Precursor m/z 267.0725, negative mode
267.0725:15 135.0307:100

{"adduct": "[M-H]-", "formula": "C10H12N4O5", "smiles": "C(O)C1OC(n2cnc3c(=O)nc[nH]c32)C(O)C1O", "name": "inosine", "reported_from": "Homo sapiens, Fritillaria thunbergii and others", "instrument": "Orbitrap ID-X", "collision_energy": "30% (normalized)"}
